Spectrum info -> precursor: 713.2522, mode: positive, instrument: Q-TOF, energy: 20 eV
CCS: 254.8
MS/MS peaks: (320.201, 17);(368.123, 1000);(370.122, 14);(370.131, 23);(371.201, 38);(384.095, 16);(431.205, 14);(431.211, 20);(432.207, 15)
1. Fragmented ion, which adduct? [2M+Na]+
2. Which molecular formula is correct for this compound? C17H19N3O5
